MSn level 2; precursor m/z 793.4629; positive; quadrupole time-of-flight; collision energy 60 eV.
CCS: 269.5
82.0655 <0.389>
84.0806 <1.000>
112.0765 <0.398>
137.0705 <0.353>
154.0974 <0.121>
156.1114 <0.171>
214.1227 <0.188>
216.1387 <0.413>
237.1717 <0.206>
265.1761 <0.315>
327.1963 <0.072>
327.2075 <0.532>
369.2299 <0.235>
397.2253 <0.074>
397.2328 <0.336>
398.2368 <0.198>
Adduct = [2M+H]+
Formula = C21H28N6O2
Fragments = 112.0765 C6H10NO+; 84.0806 C5H10N+; 82.0655 C5H8N+
Rdbe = 11
Smiles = O=C(NC1CCN(C(=O)CCc2ccccc2)CC1)C1CCc2nnnn2CC1
